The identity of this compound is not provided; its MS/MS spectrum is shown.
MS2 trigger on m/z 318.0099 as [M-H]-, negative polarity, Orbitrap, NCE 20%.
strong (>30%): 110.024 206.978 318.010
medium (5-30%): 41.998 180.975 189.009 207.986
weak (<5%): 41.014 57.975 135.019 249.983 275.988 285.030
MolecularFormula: C14H10ClN3O2S. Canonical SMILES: O=C(NNc1nc(-c2ccc(Cl)cc2)cs1)c1ccco1.
